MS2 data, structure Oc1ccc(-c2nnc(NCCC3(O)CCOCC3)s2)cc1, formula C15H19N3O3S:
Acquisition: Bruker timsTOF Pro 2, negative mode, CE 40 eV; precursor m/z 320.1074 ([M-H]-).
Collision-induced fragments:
# mz,norm. int. %,Ion
105.0347,3.8,
118.0297,100.0,
132.0324,4.2,
133.0403,14.5,
135.9982,7.2,C5H2N3S-
150.0011,11.0,
169.0978,22.4,
191.0154,2.6,
192.0241,28.8,C8H6N3OS-
193.0080,4.0,
222.0343,3.2,
320.1084,3.6,C15H18N3O3S-
CCS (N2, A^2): 182.0
